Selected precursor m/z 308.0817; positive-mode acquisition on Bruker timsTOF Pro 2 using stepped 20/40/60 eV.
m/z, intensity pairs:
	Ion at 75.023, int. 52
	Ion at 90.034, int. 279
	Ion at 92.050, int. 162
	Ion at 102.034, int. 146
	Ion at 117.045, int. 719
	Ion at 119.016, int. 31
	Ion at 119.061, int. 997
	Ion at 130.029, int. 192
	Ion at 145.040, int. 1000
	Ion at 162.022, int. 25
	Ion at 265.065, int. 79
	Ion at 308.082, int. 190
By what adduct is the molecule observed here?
[M+H]+
Which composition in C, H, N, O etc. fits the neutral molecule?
C12H13N5O3S
Which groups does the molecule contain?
amide, benzene ring
SMILES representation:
O=C(NC1CCS(=O)(=O)C1)c1cccc(-n2cnnn2)c1
